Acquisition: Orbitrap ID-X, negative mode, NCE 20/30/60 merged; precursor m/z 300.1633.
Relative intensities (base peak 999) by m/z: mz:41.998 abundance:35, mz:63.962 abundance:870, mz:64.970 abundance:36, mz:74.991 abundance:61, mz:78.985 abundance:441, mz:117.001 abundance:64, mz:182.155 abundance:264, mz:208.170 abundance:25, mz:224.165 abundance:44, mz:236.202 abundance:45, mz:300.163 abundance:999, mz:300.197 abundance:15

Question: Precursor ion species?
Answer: [M-H]-
Question: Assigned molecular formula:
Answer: C15H27NO3S
Question: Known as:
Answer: 4-butyl-N-(1,1-dioxidotetrahydro-3-thienyl)cyclohexanecarboxamide
Question: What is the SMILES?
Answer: C1CS(=O)(=O)CC1NC(=O)C1CCC(CCCC)CC1
